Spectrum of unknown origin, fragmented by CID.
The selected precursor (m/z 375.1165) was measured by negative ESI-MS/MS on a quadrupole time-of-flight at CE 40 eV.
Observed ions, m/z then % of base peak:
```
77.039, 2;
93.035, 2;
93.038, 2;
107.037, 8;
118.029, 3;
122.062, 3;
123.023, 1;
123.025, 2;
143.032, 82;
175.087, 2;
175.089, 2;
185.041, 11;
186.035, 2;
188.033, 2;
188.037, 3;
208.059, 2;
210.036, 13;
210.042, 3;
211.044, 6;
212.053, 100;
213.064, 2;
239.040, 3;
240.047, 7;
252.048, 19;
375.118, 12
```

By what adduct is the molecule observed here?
[M-H]-
Neutral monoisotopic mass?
376.1235
Report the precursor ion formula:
C19H17F2N2O4-
What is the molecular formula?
C19H18F2N2O4
How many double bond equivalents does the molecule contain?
11
Structure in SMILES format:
COc1ccccc1N1CCC(NC(=O)c2ccc(OC(F)F)cc2)C1=O
